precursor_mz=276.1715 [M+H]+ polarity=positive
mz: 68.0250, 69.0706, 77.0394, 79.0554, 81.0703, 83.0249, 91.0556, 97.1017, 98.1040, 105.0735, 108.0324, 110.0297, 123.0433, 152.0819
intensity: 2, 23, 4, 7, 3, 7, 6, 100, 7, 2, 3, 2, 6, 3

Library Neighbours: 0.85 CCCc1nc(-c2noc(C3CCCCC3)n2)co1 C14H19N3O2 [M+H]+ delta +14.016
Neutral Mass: 275.1634
Formula: C15H21N3O2
Fragments: 97.1017 C7H13+; 79.0554 C6H7+; 69.0706 C5H9+
Smiles: CCCc1nc(-c2noc(C3CCCC3(C)C)n2)co1
Name: 5-(2,2-dimethylcyclopentyl)-3-(2-propyl-1,3-oxazol-4-yl)-1,2,4-oxadiazole
Instrument: Bruker timsTOF Pro 2
Collision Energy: 60 eV
Ccs: 173.1
